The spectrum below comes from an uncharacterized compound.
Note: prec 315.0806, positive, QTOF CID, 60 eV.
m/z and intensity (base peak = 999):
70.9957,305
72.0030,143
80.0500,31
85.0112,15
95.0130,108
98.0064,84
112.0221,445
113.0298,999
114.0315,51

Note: [M+H]+ assumed; M = 315.0806 - 1.0073 = 314.0733 Da.
We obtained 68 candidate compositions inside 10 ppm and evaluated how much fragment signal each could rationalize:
C9H20ClN4O2PS 0.0 ppm, 100%
C13H15FN2O4S -1.1 ppm, 100%
C16H14N2O3S +2.6 ppm, 100%
C10H16F2N2O5S -4.7 ppm, 100%
C10H15N6O2PS +5.9 ppm, 100%
C16H14N2O3S and C13H15FN2O4S explain the fragments about equally well. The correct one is C16H14N2O3S (+2.6 ppm, RDBE 11).
So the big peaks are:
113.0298 C5H7NS+, loss of C11H8NO3
112.0221 C5H6NS+, loss of C11H9NO3
98.0064 C4H4NS+, loss of C12H11NO3
95.0130 C5H3O2+, loss of C11H12N2OS
80.0500 C5H6N+, loss of C11H9NO3S
It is N-{4-[(2-methyl-1,3-thiazol-5-yl)methoxy]phenyl}furan-2-carboxamide, C16H14N2O3S; SMILES string Cc1ncc(COc2ccc(NC(=O)c3ccco3)cc2)s1.
